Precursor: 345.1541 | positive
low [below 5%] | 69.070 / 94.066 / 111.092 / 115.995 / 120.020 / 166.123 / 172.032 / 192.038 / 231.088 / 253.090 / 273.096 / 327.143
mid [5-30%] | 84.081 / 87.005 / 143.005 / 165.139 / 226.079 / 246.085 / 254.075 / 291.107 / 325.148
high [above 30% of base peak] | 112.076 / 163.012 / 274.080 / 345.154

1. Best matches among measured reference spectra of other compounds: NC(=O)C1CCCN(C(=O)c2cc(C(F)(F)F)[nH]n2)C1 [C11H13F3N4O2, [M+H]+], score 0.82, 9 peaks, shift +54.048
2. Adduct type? [M+H]+
3. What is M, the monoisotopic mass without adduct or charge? 344.1460
4. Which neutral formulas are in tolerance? C15H19F3N4O2 (+2.4 ppm), C13H16N10O2 (+3.1 ppm), C10H20ClF3N8 (+4.8 ppm), C14H25N4O2PS (+9.4 ppm); 63 CHNOPSFCl formulas within 10 ppm
5. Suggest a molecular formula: C15H19F3N4O2
6. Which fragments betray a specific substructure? 84.081 = tetrahydropyridinium (piperidine type)
7. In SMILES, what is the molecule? O=C(NCC1CC1)C1CCCN(C(=O)c2[nH]ncc2C(F)(F)F)C1
8. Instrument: Bruker timsTOF Pro 2
9. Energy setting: stepped 20/40/60 eV
10. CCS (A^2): 176.2
